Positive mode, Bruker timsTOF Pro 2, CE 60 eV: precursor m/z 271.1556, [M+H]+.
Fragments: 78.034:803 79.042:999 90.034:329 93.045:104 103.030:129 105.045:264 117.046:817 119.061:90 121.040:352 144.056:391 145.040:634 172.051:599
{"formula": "C15H18N4O", "groups": "amide, pyridine, piperidine, pyrazole", "smiles": "CC1CCN(C(=O)c2cnn(-c3cccnc3)c2)CC1", "name": "3-[4-(4-methylpiperidine-1-carbonyl)-1H-pyrazol-1-yl]pyridine"}
